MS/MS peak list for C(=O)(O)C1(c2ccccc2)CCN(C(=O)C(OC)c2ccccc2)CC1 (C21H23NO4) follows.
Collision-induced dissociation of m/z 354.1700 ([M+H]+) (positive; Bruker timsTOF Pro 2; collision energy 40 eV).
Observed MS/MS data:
mass_to_charge <- c(91.055, 118.066, 158.097, 204.102, 250.159, 294.149)
h <- c(7, 4, 10, 4, 3, 100)
annotation <- c("C7H7+", "C8H8N+", "C11H12N+", "C12H14NO2+", "C18H20N+", "C19H20NO2+")
